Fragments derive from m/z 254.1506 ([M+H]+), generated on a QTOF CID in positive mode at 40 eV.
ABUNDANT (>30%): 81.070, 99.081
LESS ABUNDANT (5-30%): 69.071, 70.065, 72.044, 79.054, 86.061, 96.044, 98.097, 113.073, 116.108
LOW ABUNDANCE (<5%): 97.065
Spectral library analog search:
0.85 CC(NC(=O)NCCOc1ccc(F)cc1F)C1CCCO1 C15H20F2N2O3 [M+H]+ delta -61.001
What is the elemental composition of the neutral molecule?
C12H19N3O3
Any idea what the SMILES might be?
N(C(=O)Nc1c(C)noc1C)C(C)C1CCCO1
